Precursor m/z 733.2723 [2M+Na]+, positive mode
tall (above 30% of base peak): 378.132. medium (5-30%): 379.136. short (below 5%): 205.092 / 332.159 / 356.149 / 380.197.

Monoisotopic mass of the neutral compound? 355.1420. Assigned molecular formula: C20H21NO5. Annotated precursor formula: C40H42N2NaO10+. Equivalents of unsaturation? 11. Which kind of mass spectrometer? Bruker timsTOF Pro 2. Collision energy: 40 eV. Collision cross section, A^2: 261.6.
